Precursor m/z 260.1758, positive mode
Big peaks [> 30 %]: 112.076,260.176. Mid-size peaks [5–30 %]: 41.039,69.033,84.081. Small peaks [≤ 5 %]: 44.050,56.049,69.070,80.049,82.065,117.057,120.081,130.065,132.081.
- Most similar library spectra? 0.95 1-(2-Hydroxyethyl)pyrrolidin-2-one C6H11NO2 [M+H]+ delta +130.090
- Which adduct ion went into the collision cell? [M+H]+
- Mass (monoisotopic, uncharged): 259.1685
- Candidate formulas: C15H21N3O (+0.2 ppm), C12H22FN3O2 (-4.2 ppm)
- What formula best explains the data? C15H21N3O
- Product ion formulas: 112.076 C6H10NO+; 84.081 C5H10N+; 69.033 C4H5O+; 41.039 C3H5+
- Identify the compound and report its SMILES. O=C1CCCN1CCN1CCCC1c1cccnc1
- Instrument: Orbitrap ID-X, MSn scans merged into one pseudo-MS2
- Collision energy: merged NCE 20/30/40/60
